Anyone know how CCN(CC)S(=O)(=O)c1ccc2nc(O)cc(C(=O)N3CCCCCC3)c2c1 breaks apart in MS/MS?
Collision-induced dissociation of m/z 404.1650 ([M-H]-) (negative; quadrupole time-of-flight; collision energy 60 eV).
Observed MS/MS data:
Intense (30-100%): 268.1217 [C16H16N2O2-] | Moderate (5-30%): 143.0376, 267.1133 [C16H15N2O2-] | Faint (0-5%): 157.0534, 199.0502 [C11H7N2O2-], 213.0666 [C12H9N2O2-], 283.1091, 284.1163
CCS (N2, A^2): 198.8
